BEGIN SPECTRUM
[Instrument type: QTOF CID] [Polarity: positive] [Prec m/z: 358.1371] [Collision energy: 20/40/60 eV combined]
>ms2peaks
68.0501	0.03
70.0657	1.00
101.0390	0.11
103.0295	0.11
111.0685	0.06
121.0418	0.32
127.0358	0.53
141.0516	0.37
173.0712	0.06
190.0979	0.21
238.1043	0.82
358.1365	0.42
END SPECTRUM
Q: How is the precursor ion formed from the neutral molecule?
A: [M+H]+
Q: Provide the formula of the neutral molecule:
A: C19H17F2N3O2
Q: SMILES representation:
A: N#Cc1ccc(OC2CCN(C(=O)CCc3ccc(F)cc3F)C2)nc1
Q: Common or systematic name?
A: 6-({1-[3-(2,4-difluorophenyl)propanoyl]pyrrolidin-3-yl}oxy)pyridine-3-carbonitrile
